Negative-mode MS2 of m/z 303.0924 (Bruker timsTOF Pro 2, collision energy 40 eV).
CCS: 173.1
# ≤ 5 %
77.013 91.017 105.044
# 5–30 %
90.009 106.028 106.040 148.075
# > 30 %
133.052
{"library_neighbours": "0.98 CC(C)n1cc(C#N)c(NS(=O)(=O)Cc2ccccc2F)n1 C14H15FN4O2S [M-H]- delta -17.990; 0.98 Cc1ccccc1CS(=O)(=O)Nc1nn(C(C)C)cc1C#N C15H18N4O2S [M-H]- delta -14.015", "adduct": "[M-H]-", "formula": "C14H16N4O2S", "groups": "nitrile; sulfonamide; benzene ring; pyrazole", "smiles": "CC(C)n1cc(C#N)c(NS(=O)(=O)Cc2ccccc2)n1"}
